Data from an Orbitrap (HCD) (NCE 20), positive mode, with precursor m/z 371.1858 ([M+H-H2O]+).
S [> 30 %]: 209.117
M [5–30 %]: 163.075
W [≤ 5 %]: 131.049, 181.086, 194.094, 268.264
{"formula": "C22H28O6", "fragments": "209.117 C12H17O3+, 163.075 C10H11O2+, 131.049 C9H7O+", "rdbe": "9", "class": "Cinnamyl alcohols", "groups": "alcohol; methoxy; benzene ring", "smiles": "COc1cc(C=CCO)ccc1OC(C)Cc1cc(OC)c(OC)c(OC)c1"}
